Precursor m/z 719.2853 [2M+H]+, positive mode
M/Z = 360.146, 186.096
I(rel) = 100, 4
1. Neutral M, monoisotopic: 359.1382
2. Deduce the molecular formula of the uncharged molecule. C20H17N5O2
3. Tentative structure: c1(C(=O)Nc2ccc3nc(C4CC4)oc3c2)cnn(-c2ccccn2)c1C
4. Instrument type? Bruker timsTOF Pro 2
5. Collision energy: 40 eV
6. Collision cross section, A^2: 288.6
